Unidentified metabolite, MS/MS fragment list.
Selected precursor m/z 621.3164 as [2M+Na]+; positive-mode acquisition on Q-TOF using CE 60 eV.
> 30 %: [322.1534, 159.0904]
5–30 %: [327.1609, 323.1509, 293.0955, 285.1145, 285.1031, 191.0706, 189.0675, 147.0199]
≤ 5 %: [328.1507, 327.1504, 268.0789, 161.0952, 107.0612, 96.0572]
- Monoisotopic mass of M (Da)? 299.1634
- The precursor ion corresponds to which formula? C34H42N6NaO4+
- MolecularFormula: C17H21N3O2
- What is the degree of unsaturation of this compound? 9
- Structure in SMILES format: Cc1ccc(CN(C)C(=O)NC2CCCc3occc32)nc1
